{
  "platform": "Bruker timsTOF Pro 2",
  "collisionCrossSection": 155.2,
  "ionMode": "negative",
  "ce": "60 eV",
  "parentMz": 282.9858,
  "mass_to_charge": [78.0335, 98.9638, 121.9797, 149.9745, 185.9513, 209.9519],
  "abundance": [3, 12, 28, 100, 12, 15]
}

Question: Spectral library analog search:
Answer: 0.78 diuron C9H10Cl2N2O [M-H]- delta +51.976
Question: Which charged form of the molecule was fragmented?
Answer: [M-H]-
Question: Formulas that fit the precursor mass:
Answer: C12H7Cl2FN2O (+4.0 ppm), C15H5FO3S (-4.5 ppm), C12H6F2O4S (-8.5 ppm); 57 CHNOPSFCl formulas within 10 ppm
Question: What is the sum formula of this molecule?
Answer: C12H7Cl2FN2O
Question: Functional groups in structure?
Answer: amide, benzene ring, pyridine, aryl fluoride, aryl chloride
Question: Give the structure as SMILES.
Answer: O=C(Nc1cc(Cl)c(Cl)cc1F)c1cccnc1
Question: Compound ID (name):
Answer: N-(4,5-dichloro-2-fluorophenyl)pyridine-3-carboxamide
